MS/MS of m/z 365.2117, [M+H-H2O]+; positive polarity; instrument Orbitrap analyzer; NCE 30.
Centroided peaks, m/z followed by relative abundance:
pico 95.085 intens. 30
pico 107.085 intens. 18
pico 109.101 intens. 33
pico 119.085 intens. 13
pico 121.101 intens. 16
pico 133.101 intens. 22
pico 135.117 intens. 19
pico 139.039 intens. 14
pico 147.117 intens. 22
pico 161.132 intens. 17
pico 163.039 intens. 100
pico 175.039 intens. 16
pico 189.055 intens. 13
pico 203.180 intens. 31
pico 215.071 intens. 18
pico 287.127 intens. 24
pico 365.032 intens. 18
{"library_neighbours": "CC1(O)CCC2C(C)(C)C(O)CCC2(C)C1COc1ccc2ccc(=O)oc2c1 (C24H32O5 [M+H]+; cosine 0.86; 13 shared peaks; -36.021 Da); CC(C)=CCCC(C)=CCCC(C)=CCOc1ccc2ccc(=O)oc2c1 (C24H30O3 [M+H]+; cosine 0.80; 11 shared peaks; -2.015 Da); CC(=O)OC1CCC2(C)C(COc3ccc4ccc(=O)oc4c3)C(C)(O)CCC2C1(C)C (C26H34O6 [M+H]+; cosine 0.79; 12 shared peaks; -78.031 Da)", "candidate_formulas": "C19H33F3O2S (-0.9 ppm), C24H30O4 (+1.5 ppm), C17H27F5N4 (-1.6 ppm), C12H31ClN10S (+2.0 ppm), C22H32F2OS (+2.1 ppm); 26 CHNOPSFCl formulas within 5 ppm", "formula": "C24H30O4", "precursor_ion": "C24H29O3+", "np_class": "Shikimates and Phenylpropanoids; Coumarins; Simple coumarins", "smiles": "C=C1CCC2C(C)(C)C(O)CCC2(C)C1COc1ccc2ccc(=O)oc2c1", "name": "Gummosin", "main_genus": "Ferula"}
